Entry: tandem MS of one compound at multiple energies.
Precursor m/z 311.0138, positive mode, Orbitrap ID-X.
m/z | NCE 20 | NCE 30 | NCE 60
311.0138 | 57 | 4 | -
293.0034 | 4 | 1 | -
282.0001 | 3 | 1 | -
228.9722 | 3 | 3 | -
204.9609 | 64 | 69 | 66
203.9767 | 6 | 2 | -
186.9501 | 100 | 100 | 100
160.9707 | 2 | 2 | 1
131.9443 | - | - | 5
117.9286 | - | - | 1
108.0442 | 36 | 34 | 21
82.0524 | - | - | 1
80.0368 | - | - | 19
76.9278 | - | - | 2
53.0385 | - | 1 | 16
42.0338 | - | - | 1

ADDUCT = [M+H]+
FRAGMENTS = 186.9501 C5H4BrN2O+, 108.0442 C6H6NO+, 80.0368 C4H4N2+, 53.0385 C4H5+
FORMULA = C11H11BrN4O2
SMILES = Cc1ccc(C=NNC(=O)c2c(Br)cnn2C)o1
